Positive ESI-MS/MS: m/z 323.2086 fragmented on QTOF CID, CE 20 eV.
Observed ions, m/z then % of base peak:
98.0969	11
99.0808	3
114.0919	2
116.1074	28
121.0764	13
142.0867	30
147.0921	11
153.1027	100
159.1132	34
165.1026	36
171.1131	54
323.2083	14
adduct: [M+H]+
formula: C16H26N4O3
smiles: CC1C(O)CCCN1C(=O)NCC1CCCOC1c1cn[nH]c1
